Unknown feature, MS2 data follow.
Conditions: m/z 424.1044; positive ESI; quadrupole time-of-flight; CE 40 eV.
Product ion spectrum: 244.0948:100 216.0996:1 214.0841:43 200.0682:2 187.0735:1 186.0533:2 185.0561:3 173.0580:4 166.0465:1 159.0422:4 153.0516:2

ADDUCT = [M+H]+
NEUTRAL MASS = 423.0961
PRECURSOR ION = C20H18ClF3N3O2+
FRAGMENTS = 244.0948 C12H13F3NO+; 214.0841 C11H11F3N+; 159.0422 C8H6F3+
FORMULA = C20H17ClF3N3O2
RDBE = 12
GROUPS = tertiary amine; benzene ring; morpholine; trifluoromethyl; aryl chloride
SMILES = FC(F)(F)c1ccc(C2CN(Cc3nc(-c4cccc(Cl)c4)no3)CCO2)cc1
NAME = 4-{[3-(3-chlorophenyl)-1,2,4-oxadiazol-5-yl]methyl}-2-[4-(trifluoromethyl)phenyl]morpholine
